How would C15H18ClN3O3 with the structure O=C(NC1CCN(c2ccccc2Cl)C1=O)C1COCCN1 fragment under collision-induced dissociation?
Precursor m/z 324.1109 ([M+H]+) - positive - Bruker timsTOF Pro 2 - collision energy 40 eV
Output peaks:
strong (>30%): 86.060 140.027
medium (5-30%): 211.064
weak (<5%): 193.053
